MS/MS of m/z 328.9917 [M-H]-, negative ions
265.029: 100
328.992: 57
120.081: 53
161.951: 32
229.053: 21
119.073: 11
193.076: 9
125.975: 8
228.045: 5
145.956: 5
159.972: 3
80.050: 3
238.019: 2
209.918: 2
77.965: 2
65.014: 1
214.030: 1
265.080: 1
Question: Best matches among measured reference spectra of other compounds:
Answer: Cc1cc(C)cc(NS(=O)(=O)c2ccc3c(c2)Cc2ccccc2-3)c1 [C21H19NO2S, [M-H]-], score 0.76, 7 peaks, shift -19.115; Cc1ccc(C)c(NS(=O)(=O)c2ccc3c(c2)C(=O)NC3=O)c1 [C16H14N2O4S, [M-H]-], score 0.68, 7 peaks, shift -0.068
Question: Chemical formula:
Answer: C13H12Cl2N2O2S
Question: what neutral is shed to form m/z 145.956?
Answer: C8H9NO2S
Question: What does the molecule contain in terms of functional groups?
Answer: aniline nitrogen, sulfonamide, benzene ring, pyridine, aryl chloride
Question: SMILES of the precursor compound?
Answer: Cc1cc(C)cc(NS(=O)(=O)c2cnc(Cl)c(Cl)c2)c1
Question: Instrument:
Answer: Orbitrap ID-X
Question: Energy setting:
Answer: 45% (normalized)
